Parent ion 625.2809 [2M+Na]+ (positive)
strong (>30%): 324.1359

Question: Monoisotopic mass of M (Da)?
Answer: 301.1460
Question: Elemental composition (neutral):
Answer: C13H23N3O3S
Question: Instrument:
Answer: Bruker timsTOF Pro 2
Question: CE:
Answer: 60 eV
Question: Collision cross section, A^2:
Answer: 255.5
